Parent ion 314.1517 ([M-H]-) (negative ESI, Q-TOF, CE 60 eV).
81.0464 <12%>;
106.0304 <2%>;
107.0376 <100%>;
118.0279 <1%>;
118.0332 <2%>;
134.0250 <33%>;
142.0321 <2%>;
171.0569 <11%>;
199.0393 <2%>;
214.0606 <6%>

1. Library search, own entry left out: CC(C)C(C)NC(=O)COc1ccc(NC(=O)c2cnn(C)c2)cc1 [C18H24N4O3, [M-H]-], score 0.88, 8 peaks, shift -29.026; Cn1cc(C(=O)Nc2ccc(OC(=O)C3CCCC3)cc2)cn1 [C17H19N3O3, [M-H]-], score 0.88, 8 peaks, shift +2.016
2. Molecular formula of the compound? C17H21N3O3
3. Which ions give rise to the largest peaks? 214.0606 C11H8N3O2-, 171.0569 C10H7N2O-, 134.0250 C7H4NO2-, 107.0376 C6H5NO-, 81.0464 C4H5N2-
4. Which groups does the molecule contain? ester; amide; benzene ring; pyrazole
5. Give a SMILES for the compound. CCC(CC)C(=O)Oc1ccc(NC(=O)c2cnn(C)c2)cc1
